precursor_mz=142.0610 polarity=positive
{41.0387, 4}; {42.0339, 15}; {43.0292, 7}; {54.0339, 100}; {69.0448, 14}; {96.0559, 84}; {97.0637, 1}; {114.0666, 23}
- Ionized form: [M+H]+
- Which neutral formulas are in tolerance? C5H7N3O2 (-0.7 ppm)
- Deduce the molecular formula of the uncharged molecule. C5H7N3O2
- Top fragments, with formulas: 114.0666 C4H8N3O+; 96.0559 C4H6N3+
- So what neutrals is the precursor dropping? CO (carbon monoxide) to 114.0666; CH2O2 (formic acid (or H2O + CO)) to 96.0559
- Propose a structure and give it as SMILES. Cn1ncnc1CC(=O)O
- Name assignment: 2-(1-methyl-1H-1,2,4-triazol-5-yl)acetic acid
- Instrument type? Orbitrap ID-X
- CE: NCE 60%
